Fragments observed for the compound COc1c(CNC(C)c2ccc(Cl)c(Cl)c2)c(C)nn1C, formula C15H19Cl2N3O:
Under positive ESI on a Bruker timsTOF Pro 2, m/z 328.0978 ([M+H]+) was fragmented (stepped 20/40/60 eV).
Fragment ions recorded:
[84.045] 2.2 | [95.061] 3.2 = C5H7N2+ | [96.069] 5.8 = C5H8N2+ | [102.047] 3.4 = C8H6+ | [109.040] 5.4 = C5H5N2O+
[111.056] 6.7 = C5H7N2O+ | [112.064] 7.8 = C5H8N2O+ | [112.076] 2.9 | [123.056] 4.6 = C6H7N2O+ | [124.064] 96.8
[127.087] 16.2 = C6H11N2O+ | [137.016] 3.7 = C8H6Cl+ | [139.087] 100.0 = C7H11N2O+ | [172.993] 6.1 = C8H7Cl2+ | [328.099] 57.2 = C15H20Cl2N3O+
